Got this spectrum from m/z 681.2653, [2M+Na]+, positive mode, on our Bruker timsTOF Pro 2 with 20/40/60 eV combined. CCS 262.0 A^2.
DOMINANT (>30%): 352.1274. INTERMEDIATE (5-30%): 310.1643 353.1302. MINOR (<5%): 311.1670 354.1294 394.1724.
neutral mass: 329.1376
formula: C17H19N3O4
fragments: 352.1274 C17H19N3NaO4+
groups: ester; amide; methoxy; benzene ring; pyrazole
name: methyl 1-[1-(4-methylphenyl)-5-oxo-2,5-dihydro-1H-pyrazole-3-amido]cyclobutane-1-carboxylate
smiles: c1(C(=O)NC2(C(=O)OC)CCC2)cc(=O)n(-c2ccc(C)cc2)[nH]1
